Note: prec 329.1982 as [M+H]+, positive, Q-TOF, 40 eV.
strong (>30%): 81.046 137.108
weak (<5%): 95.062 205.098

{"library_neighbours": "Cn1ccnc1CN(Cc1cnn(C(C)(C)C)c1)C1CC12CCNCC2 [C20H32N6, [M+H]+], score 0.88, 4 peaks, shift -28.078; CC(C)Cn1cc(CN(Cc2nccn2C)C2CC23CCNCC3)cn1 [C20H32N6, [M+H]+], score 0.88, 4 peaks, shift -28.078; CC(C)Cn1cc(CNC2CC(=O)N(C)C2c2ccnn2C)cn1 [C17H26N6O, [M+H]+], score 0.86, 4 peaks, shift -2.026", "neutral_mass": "328.1899", "candidate_formulas": "C17H29ClN2O2 (-2.5 ppm), C18H24N4O2 (+3.0 ppm), C12H26F2N4O4 (-3.9 ppm), C15H28N4O2S (-7.2 ppm); 28 CHNOPSFCl formulas within 10 ppm", "formula": "C18H24N4O2", "fragments": "137.108 C8H13N2+, 81.046 C4H5N2+", "smiles": "c1c(CCOC)ccc2oc(NCc3cnn(CC(C)C)c3)nc12"}
